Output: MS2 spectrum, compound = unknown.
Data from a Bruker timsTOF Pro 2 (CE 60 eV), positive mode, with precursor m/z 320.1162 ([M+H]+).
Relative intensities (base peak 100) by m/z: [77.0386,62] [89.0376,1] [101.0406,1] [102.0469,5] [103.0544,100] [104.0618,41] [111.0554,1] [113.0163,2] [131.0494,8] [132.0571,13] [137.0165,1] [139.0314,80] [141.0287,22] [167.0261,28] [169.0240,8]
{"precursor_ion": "C16H19ClN3O2+", "fragments": "139.0314 C8H8Cl+; 103.0544 C8H7+; 77.0386 C6H5+", "formula": "C16H18ClN3O2", "smiles": "OC1CC(NCc2cc(Cl)cc3c2OCC3)C1n1cccn1"}
